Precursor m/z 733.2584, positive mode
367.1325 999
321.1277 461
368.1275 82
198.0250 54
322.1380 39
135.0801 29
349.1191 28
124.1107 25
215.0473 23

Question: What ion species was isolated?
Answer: [2M+H]+
Question: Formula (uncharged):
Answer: C17H22N2O5S
Question: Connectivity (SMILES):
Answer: CNS(=O)(=O)c1cccc(C(=O)N2C(C(=O)O)CC3CCCCC32)c1
Question: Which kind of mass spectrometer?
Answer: Bruker timsTOF Pro 2
Question: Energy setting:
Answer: 40 eV
Question: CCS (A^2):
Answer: 258.3
